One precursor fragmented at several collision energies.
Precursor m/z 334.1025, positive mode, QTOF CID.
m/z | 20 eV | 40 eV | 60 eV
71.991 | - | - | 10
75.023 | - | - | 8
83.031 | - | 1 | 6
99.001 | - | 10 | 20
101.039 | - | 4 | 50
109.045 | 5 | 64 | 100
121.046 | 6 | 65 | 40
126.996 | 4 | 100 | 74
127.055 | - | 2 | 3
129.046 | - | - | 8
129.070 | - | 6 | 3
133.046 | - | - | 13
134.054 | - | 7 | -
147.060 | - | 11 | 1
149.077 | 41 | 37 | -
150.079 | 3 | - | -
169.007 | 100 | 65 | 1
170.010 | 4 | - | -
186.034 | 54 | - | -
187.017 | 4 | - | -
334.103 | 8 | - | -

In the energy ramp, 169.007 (C6H5N2O2S+) starts as the base peak and 109.045 (C7H6F+) ends as it.
Adduct	[M+H]+
Fragments	169.007 C6H5N2O2S+; 149.077 C10H10F+; 147.060 C10H8F+; 133.046 C9H6F+; 126.996 C4H3N2OS+; 121.046 C8H6F+; 109.045 C7H6F+; 99.001 C3H3N2S+
Formula	C16H16FN3O2S
Smiles	CC(=O)Nc1nc(C(=O)NCC2(c3ccc(F)cc3)CC2)cs1
